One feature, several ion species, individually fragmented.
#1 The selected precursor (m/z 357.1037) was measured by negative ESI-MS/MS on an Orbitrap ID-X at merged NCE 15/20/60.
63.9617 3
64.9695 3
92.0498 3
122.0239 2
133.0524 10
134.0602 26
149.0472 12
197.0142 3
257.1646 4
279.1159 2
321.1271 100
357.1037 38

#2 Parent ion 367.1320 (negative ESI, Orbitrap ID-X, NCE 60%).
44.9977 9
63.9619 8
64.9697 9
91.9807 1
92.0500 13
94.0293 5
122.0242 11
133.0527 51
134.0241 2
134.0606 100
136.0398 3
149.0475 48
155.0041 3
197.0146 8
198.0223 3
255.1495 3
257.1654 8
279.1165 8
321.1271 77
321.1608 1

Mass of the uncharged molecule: 322.1343 from 357.1037 as [M+Cl]-; 322.1338 from 367.1320 as [M+HCOO]-.
Formula: C16H22N2O3S
Fragments: from the [M+HCOO]- precursor, 321.1271 C16H21N2O3S-, 134.0606 C8H8NO-, 133.0527 C8H7NO-, 92.0500 C6H6N-, 64.9697 HO2S-
Smiles: CC(=O)Nc1ccc(S(=O)(=O)NCC2CC3CCC2C3)cc1
